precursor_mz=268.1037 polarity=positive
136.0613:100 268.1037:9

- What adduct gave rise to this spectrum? [M+H]+
- Anyone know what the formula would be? C10H13N5O4
- Report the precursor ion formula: C10H14N5O4+
- What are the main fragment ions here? 136.0613 C5H6N5+
- Diagnostic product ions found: 136.0613 = protonated adenine
- From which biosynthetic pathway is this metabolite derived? Carbohydrates / Nucleosides
- Can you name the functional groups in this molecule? alcohol; imidazole; pyrimidine
- Inferred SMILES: Nc1ncnc2c1ncn2C1OC(CO)C(O)C1O
- MS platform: Orbitrap ID-X
- Energy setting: NCE 20
